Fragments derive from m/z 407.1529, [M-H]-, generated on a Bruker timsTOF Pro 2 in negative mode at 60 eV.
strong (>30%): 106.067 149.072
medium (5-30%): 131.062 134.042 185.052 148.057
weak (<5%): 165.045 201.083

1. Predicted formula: C22H21FN4O3
2. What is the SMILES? n1ccc(C2OCCC2C(=O)Nc2ccc(C(N)=O)c(C)c2)n1-c1ccc(F)cc1
